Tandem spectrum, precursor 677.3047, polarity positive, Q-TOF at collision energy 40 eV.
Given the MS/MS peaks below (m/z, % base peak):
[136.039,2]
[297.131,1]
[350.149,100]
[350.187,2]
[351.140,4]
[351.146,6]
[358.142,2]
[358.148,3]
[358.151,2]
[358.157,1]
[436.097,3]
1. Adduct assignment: [2M+Na]+
2. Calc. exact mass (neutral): 327.1583
3. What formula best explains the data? C18H21N3O3
4. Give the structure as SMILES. COc1cccc(N2CCN(C(=O)c3ccc(=O)n(C)c3)CC2)c1
5. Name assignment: 5-[4-(3-methoxyphenyl)piperazine-1-carbonyl]-1-methyl-1,2-dihydropyridin-2-one
